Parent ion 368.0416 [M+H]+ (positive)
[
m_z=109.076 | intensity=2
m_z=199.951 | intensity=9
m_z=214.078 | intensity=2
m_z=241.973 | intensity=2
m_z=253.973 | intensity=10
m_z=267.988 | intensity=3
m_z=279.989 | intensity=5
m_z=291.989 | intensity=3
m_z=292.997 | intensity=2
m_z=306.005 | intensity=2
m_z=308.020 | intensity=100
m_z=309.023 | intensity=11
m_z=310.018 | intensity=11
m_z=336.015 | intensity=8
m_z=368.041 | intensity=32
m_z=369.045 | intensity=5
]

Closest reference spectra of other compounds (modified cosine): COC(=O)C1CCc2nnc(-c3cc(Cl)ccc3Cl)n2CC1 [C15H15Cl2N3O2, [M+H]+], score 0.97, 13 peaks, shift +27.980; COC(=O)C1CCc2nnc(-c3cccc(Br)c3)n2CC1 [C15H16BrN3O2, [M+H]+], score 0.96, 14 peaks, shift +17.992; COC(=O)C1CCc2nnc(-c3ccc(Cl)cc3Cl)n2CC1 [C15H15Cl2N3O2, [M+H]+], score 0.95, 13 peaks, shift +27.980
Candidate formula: C15H15BrFN3O2
Note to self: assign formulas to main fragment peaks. 336.015 C14H12BrFN3O+, 308.020 C13H12BrFN3+, 291.989 C12H8BrFN3+, 279.989 C11H8BrFN3+, 267.988 C10H8BrFN3+, 253.973 C9H6BrFN3+
Q: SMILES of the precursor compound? COC(=O)C1CCc2nnc(-c3ccc(F)cc3Br)n2CC1
MS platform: Bruker timsTOF Pro 2
Energy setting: 40 eV
CCS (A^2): 171.5
